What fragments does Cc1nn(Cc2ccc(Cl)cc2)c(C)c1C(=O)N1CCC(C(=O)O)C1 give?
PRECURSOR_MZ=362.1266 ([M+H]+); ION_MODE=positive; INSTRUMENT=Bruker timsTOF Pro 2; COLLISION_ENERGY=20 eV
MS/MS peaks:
(362.127 100) <C18H21ClN3O3+>, (247.064 63) <C13H12ClN2O+>, (125.016 51) <C7H6Cl+>, (221.084 20) <C12H14ClN2+>, (142.050 17) <C6H8NO3+>, (123.056 5) <C6H7N2O+>
